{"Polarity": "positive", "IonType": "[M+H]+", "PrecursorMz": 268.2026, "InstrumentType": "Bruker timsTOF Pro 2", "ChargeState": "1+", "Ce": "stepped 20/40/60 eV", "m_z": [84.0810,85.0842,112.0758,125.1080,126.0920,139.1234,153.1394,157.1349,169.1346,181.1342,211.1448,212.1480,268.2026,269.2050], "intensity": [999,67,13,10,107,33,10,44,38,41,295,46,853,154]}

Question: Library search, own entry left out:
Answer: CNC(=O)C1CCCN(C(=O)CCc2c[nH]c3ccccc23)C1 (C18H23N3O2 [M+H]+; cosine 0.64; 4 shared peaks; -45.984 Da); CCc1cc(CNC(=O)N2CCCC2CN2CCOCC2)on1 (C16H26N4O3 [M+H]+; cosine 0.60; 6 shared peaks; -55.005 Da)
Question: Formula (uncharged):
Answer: C14H25N3O2
Question: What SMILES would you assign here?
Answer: CCN1CCC1C(=O)N(C)C1CCCN(C(C)=O)C1
